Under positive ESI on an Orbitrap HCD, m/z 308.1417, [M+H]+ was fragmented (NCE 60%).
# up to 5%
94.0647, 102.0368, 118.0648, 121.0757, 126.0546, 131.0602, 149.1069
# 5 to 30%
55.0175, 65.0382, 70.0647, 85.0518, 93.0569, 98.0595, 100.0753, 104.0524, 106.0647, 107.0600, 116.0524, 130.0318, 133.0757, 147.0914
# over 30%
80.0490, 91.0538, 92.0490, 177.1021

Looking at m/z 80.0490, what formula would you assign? C5H6N+
Going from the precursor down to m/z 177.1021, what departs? C5H9NOS
Neutral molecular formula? C15H21N3O2S
Predicted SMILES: O=C(C1CN(Cc2ccncc2)CCO1)N1CCSCC1
